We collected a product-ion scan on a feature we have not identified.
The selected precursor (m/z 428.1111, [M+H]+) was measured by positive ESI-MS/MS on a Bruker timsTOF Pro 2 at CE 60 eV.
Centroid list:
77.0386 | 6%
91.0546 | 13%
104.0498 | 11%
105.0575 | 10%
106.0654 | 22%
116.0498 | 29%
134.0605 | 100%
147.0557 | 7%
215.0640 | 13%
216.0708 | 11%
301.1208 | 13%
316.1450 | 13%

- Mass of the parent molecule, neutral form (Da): 427.1024
- Precursor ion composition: C21H22N3O3S2+
- For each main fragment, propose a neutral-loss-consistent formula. 215.0640 C12H11N2S+, 134.0605 C8H8NO+, 116.0498 C8H6N+, 106.0654 C7H8N+, 91.0546 C7H7+
- Assignment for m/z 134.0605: C8H8NO+
- To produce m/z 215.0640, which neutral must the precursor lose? C9H11NO3S
- Any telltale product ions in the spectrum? 91.0546 = benzyl/tropylium; 77.0386 = phenyl
- What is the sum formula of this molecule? C21H21N3O3S2
- In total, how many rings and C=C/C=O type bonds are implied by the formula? 13
- What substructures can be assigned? amide; aniline nitrogen; sulfonamide; benzene ring; thiazole
- Proposed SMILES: c1(NC(=O)c2ccccc2N(C)S(C)(=O)=O)nc(-c2ccc3c(c2)CCC3)cs1
